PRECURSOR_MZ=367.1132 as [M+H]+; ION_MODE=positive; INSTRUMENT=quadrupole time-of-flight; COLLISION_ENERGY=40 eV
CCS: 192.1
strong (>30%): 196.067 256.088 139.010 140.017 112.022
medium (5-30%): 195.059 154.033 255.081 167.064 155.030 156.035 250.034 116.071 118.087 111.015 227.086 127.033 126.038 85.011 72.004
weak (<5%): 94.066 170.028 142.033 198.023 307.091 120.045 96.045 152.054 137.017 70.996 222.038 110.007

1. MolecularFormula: C17H19FN2O4S
2. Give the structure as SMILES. COC(=O)C(C)(C)NC(=O)c1sc(COc2ccc(F)cc2)nc1C
